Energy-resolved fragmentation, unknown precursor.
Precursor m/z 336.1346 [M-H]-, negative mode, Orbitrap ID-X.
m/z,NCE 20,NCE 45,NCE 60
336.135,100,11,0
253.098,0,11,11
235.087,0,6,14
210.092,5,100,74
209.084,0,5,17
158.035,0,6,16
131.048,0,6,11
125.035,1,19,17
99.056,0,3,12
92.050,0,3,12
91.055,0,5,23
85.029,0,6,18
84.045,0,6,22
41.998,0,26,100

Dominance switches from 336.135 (C19H18N3O3-) to 41.998 (CNO-) across the collision energy range.
- Formula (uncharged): C19H19N3O3
- Enter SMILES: Cc1ccccc1C(=O)Nc1ccc(C(=O)NNC(=O)C2CC2)cc1
